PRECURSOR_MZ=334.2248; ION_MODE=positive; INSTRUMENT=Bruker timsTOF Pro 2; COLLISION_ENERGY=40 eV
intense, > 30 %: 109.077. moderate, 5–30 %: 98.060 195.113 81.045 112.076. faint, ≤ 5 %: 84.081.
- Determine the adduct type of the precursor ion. [M+H]+
- Neutral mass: 333.2165
- Annotated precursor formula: C17H28N5O2+
- Major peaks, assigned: 195.113 C10H15N2O2+, 109.077 C6H9N2+, 98.060 C5H8NO+
- Any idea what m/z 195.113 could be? C10H15N2O2+
- Lost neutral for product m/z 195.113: C7H13N3
- Which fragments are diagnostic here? 84.081 = tetrahydropyridinium (piperidine type)
- Formula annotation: C17H27N5O2
- What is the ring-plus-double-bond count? 7
- Functional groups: amide, urea, piperidine, pyrrolidine, pyrazole
- Proposed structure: O=C(NCCCn1cccn1)C1CCN(C(=O)N2CCCC2)CC1
